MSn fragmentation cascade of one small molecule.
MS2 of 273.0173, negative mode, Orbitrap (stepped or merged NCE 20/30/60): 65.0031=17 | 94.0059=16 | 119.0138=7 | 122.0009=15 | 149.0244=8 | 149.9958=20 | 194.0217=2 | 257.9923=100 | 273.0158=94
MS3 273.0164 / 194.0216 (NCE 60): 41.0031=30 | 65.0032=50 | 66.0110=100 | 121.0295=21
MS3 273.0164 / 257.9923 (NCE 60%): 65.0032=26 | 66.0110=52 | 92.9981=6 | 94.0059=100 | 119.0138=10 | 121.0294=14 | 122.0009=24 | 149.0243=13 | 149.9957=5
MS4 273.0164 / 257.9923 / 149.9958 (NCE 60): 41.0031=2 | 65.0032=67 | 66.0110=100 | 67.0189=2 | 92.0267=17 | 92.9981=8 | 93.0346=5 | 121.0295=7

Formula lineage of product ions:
C11H10ClO6-, minus C2H4ClO gives C9H6O5-
C11H10ClO6-, minus CH3 gives C10H7ClO6-, minus C3H5ClO2 gives C7H2O4-
- How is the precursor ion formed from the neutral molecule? [M-H]-
- What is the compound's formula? C11H11ClO6
- Ontology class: Benzoic acids and derivatives
- What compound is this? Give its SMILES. COc1c(O)c(Cl)c2c(c1O)C(=O)OC(C)C2O
